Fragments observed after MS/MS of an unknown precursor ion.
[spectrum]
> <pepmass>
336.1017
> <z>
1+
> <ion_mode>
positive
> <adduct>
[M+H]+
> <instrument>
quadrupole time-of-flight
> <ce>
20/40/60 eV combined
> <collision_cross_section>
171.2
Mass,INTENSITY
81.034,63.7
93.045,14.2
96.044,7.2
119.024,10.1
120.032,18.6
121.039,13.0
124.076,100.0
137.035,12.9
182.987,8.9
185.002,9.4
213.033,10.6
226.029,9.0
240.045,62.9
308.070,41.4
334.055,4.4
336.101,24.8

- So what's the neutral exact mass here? 335.0940
- Can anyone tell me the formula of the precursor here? C15H18N3O4S+
- Label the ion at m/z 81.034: C5H5O+
- What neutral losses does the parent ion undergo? C2H4 (ethylene) to 308.070
- Which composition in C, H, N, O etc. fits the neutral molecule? C15H17N3O4S
- From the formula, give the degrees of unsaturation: 9
- Suggested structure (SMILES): CCc1noc2ncc(S(=O)(=O)N(CC)Cc3ccoc3)cc12
